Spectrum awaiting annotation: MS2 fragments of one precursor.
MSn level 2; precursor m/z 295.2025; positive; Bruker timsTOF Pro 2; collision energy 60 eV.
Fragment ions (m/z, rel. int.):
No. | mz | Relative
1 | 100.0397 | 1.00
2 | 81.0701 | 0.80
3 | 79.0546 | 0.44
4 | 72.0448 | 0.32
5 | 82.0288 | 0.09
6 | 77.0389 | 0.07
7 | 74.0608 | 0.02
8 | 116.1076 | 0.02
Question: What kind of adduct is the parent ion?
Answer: [M+H]+
Question: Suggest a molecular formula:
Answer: C16H26N2O3
Question: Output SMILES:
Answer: CC(C)CCC(=O)NC1CCC(N2C(=O)CCC2=O)CC1
